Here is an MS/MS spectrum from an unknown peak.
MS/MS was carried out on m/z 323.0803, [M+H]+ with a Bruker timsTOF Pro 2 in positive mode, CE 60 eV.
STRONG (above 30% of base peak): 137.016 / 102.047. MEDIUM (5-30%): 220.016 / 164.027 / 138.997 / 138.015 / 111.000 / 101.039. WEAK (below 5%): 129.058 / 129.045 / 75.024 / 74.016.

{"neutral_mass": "322.0720", "formula": "C15H15ClN2O4", "groups": "carboxylic acid, amide, benzene ring, aryl chloride", "smiles": "CC(CNC(=O)Cc1coc(-c2ccc(Cl)cc2)n1)C(=O)O", "name": "3-{2-[2-(4-chlorophenyl)-1,3-oxazol-4-yl]acetamido}-2-methylpropanoic acid"}
